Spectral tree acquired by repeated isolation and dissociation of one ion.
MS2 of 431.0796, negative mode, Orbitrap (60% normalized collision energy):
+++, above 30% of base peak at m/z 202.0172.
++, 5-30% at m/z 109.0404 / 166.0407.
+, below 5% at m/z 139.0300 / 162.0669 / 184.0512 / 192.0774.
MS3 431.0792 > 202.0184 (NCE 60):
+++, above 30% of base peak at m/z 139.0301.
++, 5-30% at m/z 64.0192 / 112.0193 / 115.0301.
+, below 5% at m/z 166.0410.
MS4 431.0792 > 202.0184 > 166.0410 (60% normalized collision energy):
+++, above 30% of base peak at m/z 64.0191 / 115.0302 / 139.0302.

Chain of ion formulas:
C19H17Cl2N6O2- -(C9H12ClN3O2)-> C10H5ClN3- -(ClH)-> C10H4N3-
1. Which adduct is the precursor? [M+Cl]-
2. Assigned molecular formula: C19H17ClN6O2
3. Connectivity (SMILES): CC(=O)c1cc(C(=O)NC(C)Cn2ccc(-c3ccc(C#N)c(Cl)c3)n2)[nH]n1
